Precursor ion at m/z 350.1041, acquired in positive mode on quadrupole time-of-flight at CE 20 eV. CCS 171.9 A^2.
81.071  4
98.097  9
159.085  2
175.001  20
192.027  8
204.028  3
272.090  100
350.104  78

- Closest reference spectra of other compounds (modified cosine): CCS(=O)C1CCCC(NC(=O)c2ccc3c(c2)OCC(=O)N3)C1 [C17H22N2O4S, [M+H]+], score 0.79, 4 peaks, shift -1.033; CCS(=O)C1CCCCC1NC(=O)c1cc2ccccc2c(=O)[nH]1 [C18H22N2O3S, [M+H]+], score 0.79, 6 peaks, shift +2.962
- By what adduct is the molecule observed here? [M+H]+
- Which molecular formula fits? C15H18F3NO3S
- What's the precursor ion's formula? C15H19F3NO3S+
- SMILES: CCS(=O)C1CCCCC1NC(=O)c1cc(F)c(F)c(O)c1F
